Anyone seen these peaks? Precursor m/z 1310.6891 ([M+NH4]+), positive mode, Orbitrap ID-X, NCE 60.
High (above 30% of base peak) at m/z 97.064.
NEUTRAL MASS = 1292.6554
FORMULA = C66H100O25
CLASS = Lipids and lipid-like molecules > Steroids and steroid derivatives > Steroidal glycosides
SMILES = COC1CC(OC2CCC3(C)C(CCC4C3C(OC(C)=O)C(OC(=O)C=Cc3ccccc3)C3(C)C(C(C)=O)CCC43O)C2)OC(C)C1OC1CC(OC)C(OC2CC(OC)C(OC3OC(C)C(OC4OC(CO)C(O)C(O)C4O)C(OC)C3O)C(C)O2)C(C)O1
